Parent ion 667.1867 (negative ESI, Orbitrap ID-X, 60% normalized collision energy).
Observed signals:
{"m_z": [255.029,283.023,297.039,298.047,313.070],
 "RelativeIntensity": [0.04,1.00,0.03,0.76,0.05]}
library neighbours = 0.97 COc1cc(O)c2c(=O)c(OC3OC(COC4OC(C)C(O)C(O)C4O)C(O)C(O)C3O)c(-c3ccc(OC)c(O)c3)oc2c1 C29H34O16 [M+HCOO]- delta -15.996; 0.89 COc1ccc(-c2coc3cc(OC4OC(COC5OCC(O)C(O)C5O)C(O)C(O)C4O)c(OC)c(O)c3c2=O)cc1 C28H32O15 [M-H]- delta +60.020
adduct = [M+HCOO]-
neutral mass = 622.1898
formula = C29H34O15
fragments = 313.070 C17H13O6-, 298.047 C16H10O6-
class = Phenylpropanoids and polyketides > Flavonoids > Flavonoid glycosides
np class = Shikimates and Phenylpropanoids; Flavonoids
groups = phenol; alcohol; methoxy; glycoside; benzene ring
smiles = COc1ccc(-c2cc(=O)c3c(O)c(OC)c(OC4OC(COC5OC(C)C(O)C(O)C5O)C(O)C(O)C4O)cc3o2)cc1
name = Pectolinarin
